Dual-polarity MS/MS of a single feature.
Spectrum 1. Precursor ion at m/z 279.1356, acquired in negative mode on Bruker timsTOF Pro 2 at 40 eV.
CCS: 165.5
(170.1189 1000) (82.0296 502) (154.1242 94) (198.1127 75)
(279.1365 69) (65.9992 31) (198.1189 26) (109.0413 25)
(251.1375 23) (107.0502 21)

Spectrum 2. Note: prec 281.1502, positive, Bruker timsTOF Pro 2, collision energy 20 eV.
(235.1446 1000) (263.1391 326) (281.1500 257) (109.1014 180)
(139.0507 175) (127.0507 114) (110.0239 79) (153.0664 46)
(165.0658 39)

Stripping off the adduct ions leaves 280.1429 from 279.1356 as [M-H]-, 280.1429 from 281.1502 as [M+H]+.
- Identify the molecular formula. C14H20N2O4
- Main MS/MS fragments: from the [M+H]+ precursor, 263.1391 C14H19N2O3+, 235.1446 C13H19N2O2+, 139.0507 C6H7N2O2+, 127.0507 C5H7N2O2+, 109.1014 C8H13+
- What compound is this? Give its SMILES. C(=O)(O)C(C)(C)C1CCCN(C(=O)c2ncoc2C)C1
